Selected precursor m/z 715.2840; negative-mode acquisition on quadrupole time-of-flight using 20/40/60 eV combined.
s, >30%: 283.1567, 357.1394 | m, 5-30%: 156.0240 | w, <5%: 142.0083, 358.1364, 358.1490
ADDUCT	[2M-H]-
NEUTRAL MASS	358.1463
FORMULA	C18H22N4O2S
PRECURSOR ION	C36H43N8O4S2-
GROUPS	amide, thioether, benzene ring, pyrimidine
SMILES	CC(NC(=O)CSc1nc(N)cc(=O)[nH]1)c1ccc2c(c1)CCCC2
NAME	2-[(4-amino-6-oxo-1,6-dihydropyrimidin-2-yl)sulfanyl]-N-[1-(5,6,7,8-tetrahydronaphthalen-2-yl)ethyl]acetamide
